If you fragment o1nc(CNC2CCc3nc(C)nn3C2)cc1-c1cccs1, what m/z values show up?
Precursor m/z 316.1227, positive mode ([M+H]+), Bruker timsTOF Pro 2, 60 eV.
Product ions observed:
(78.0346,22); (82.9956,6) C4H3S+; (84.0560,5) C3H6N3+; (95.0609,13) C5H7N2+; (96.0559,9) C4H6N3+; (97.0114,60); (97.0639,6); (98.0715,8) C4H8N3+; (107.0613,5) C6H7N2+; (109.0115,26); (110.0724,51) C5H8N3+; (110.9906,62); (121.0116,11); (121.0406,6) C6H5N2O+; (121.0652,7); (122.0722,10) C6H8N3+; (124.0883,5) C6H10N3+; (134.0725,27) C7H8N3+; (136.0226,15) C7H6NS+; (136.0880,100) C7H10N3+
Ion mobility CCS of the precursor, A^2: 171.9
